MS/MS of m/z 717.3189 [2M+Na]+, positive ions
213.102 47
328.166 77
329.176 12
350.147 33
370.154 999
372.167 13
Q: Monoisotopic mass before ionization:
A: 347.1645
Q: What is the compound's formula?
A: C18H22FN3O3
Q: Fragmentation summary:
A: 370.154 C18H22FN3NaO3+, 328.166 C18H22N3O3+, 213.102 C13H13N2O+
Q: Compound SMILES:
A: N#Cc1cccc(OCCN2CC(F)CC2C(=O)N2CCOCC2)c1
Q: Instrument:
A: Bruker timsTOF Pro 2
Q: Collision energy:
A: 20/40/60 eV combined
Q: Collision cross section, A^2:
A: 252.3
